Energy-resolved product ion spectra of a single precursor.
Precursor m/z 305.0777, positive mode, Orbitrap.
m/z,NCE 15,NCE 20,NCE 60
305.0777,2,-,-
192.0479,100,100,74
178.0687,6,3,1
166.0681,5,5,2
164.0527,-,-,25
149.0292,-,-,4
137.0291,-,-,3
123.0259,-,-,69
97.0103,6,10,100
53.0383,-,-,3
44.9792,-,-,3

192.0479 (C10H10NOS+) is most intense at low collision energy but is overtaken by 97.0103 (C5H5S+) at high collision energy.
Q: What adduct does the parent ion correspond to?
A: [M+H]+
Q: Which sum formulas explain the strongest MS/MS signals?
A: 192.0479 C10H10NOS+; 164.0527 C9H10NS+; 97.0103 C5H5S+
Q: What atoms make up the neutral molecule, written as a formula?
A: C15H16N2OS2
Q: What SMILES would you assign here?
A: CCc1cc2c(cc(C(=O)NCc3cccs3)n2C)s1
Q: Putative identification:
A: 2-ETHYL-4-METHYL-N-[(THIOPHEN-2-YL)METHYL]-4H-THIENO[3,2-B]PYRROLE-5-CARBOXAMIDE
